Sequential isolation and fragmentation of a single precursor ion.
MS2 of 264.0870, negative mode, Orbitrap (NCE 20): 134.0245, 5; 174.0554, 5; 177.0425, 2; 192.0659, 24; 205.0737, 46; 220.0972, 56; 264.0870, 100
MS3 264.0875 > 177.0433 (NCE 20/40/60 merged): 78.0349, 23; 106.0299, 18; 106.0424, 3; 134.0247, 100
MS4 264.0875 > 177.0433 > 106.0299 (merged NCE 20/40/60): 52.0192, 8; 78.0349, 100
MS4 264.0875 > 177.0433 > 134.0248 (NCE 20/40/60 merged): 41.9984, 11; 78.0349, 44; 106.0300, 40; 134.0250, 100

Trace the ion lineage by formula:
C13H14NO5- -(C4H7O2)-> C9H7NO3- -(C3H3O2)-> C6H4NO-
C13H14NO5- -(C4H7O2)-> C9H7NO3- -(C2H3O)-> C7H4NO2-
Q: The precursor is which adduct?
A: [M-H]-
Q: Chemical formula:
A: C13H15NO5
Q: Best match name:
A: 5-methoxy-2-[(2S)-oxolane-2-amido]benzoic acid
Q: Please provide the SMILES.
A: COc1ccc(NC(=O)C2CCCO2)c(C(=O)O)c1
